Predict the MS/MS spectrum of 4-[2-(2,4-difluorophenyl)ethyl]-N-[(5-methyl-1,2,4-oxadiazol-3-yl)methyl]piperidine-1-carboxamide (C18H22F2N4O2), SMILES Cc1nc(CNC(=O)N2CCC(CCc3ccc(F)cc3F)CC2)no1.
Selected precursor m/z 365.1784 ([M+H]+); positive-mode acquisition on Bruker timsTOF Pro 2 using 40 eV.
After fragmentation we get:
| m/z | rel. int. | ion |
|---|---|---|
| 127.036 | 999 | C7H5F2+ |
| 141.052 | 53 | C8H7F2+ |
| 153.052 | 133 | C9H7F2+ |
| 167.068 | 68 | C10H9F2+ |
| 181.084 | 29 | C11H11F2+ |
| 224.126 | 21 | C13H16F2N+ |
| 226.141 | 59 | C13H18F2N+ |
| 252.120 | 53 | C14H16F2NO+ |
